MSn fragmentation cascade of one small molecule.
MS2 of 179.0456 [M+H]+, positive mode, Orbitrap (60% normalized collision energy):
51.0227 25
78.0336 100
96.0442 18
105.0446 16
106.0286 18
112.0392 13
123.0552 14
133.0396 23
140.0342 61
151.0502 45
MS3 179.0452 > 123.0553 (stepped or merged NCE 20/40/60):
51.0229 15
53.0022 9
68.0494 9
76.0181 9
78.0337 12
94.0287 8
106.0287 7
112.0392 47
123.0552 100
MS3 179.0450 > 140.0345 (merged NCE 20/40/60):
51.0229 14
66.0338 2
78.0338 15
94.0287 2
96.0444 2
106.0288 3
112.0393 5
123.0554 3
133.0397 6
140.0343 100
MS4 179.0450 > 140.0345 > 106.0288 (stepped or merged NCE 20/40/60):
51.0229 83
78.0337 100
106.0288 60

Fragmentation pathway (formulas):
C8H7N2O3+ -(C2O2)-> C6H7N2O+
C8H7N2O3+ -(C2HN)-> C6H6NO3+ -(H2O2)-> C6H4NO+
{"formula": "C8H6N2O3", "smiles": "O=C(O)c1ccc2nc(O)cn2c1"}
